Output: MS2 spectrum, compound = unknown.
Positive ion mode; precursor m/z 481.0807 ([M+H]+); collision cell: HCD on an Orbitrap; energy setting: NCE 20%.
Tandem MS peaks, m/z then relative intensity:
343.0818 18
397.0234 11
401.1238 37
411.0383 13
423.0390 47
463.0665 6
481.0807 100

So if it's [M+H]+, the molecule itself is 481.0807 - 1.0073 = 480.0734 Da.
5 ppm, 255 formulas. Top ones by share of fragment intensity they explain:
C14H20N6O9S2 +0.2 ppm, 96%
C17H23Cl2N4O6P +0.4 ppm, 96%
C21H20O11S +1.6 ppm, 96%
Fragment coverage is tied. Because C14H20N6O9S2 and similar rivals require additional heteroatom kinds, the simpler C21H20O11S is chosen (+1.6 ppm; RDBE 12).
Major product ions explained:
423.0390 C18H15O10S+, loss of C3H6O
411.0383 C17H15O10S+, loss of C4H6O
401.1238 C21H21O8+, loss of sulfur trioxide (O3S)
397.0234 C16H13O10S+, loss of C5H8O
343.0818 C18H15O7+, loss of C3H6O4S
All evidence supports C21H20O11S with the connectivity COc1c2c(c(O)c3c(=O)c4c(OC)c(OS(=O)(=O)O)ccc4oc13)C1CCCC(C)(O2)O1.
Q: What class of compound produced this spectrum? 1-benzopyrans
